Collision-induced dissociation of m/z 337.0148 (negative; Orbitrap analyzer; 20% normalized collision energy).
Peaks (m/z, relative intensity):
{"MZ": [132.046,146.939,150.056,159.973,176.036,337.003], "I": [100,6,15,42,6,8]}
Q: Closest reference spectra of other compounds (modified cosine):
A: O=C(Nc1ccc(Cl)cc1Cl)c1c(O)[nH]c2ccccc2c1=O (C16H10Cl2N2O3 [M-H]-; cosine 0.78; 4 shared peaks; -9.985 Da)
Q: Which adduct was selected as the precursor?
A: [M-H]-
Q: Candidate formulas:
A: C15H12Cl2N2O3 (-1.2 ppm), C14H3F5N4O (-1.9 ppm), C9HF3N10O2 (-4.5 ppm), C12H12ClFO8 (+4.7 ppm); 62 CHNOPSFCl formulas within 5 ppm
Q: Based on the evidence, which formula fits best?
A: C15H12Cl2N2O3
Q: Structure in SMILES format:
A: O=C(O)Cc1ccc(NC(=O)Nc2ccc(Cl)cc2Cl)cc1
